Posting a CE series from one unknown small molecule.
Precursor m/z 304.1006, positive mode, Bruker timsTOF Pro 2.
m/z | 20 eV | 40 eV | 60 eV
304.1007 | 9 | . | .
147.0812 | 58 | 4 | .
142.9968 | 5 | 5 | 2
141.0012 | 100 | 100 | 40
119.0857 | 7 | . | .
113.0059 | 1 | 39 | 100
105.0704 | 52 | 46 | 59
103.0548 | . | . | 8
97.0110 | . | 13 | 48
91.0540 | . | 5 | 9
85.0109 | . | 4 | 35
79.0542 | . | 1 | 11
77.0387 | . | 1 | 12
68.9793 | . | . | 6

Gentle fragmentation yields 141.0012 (C6H5O2S+) as the main ion, while stronger fragmentation makes 113.0059 (C5H5OS+) the main ion.
1. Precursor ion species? [M+H]+
2. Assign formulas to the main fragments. 147.0812 C10H11O+; 141.0012 C6H5O2S+; 113.0059 C5H5OS+; 105.0704 C8H9+; 97.0110 C5H5S+; 85.0109 C4H5S+; 79.0542 C6H7+; 77.0387 C6H5+
3. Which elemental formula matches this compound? C16H17NO3S
4. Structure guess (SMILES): CC(CC(=O)NCc1ccc(C(=O)O)s1)c1ccccc1
